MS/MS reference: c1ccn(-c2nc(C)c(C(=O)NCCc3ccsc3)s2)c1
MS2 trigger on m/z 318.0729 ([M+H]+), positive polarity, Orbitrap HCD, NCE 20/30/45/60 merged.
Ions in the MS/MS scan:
318.073 73
191.027 100
165.048 26
163.032 37
122.006 23
119.060 10
111.026 16
110.006 15
93.045 18
73.010 16
70.995 13
44.979 8
